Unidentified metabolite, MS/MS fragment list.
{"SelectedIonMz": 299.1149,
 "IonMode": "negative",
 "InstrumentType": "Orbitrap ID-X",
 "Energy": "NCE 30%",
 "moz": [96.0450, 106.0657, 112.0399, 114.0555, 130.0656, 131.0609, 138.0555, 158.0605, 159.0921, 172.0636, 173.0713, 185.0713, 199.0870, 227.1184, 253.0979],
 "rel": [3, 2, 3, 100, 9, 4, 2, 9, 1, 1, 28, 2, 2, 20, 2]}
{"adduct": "[M-H]-", "precursor_ion": "C15H15N4O3-", "fragments": "114.0555 C5H8NO2-, 112.0399 C5H6NO2-", "formula": "C15H16N4O3", "rdbe": "10", "groups": "carboxylic acid; amide; benzene ring; pyrrolidine", "smiles": "Cc1cccc(-n2cc(C(=O)N3CCC(C(=O)O)C3)nn2)c1"}
